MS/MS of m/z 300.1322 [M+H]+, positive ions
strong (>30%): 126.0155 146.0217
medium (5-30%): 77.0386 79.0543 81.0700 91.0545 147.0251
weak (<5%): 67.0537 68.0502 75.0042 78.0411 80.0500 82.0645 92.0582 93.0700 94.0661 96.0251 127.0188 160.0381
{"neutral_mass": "299.1245", "candidate_formulas": "C9H22N3O6P (+1.0 ppm), C16H20ClF2N (-1.0 ppm), C14H16F3N3O (+1.3 ppm), C12H13N9O (+2.1 ppm), C12H21F3NO2P (-4.3 ppm); 30 CHNOPSFCl formulas within 10 ppm", "formula": "C14H16F3N3O", "precursor_ion": "C14H17F3N3O+", "smiles": "NC1CN(C(=O)c2cc(C(F)(F)F)ccn2)CC12CCC2", "name": "6-[4-(trifluoromethyl)pyridine-2-carbonyl]-6-azaspiro[3.4]octan-8-amine", "instrument": "Bruker timsTOF Pro 2", "collision_energy": "60 eV", "ccs": "168.2"}
